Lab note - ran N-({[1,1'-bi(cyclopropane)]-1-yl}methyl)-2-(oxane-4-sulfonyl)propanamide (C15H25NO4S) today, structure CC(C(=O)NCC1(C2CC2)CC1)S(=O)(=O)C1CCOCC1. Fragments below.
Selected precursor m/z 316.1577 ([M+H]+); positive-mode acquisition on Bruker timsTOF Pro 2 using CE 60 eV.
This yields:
<pre>
67.0552	54 <C5H7+>
70.0657	19 <C4H8N+>
77.0396	54 <C6H5+>
79.0552	70 <C6H7+>
80.0506	16 <C5H6N+>
81.0576	20 <C5H7N+>
81.0707	23 <C6H9+>
82.0659	75 <C5H8N+>
91.0545	37 <C7H7+>
93.0703	49 <C7H9+>
95.0861	100 <C7H11+>
96.0449	32 <C5H6NO+>
96.0811	83 <C6H10N+>
110.0604	30 <C6H8NO+>
110.0969	27 <C7H12N+>
112.0762	17 <C6H10NO+>
112.1128	33 <C7H14N+>
124.0761	41 <C7H10NO+>
138.0920	19 <C8H12NO+>
152.1077	17 <C9H14NO+>
</pre>
CCS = 172.2
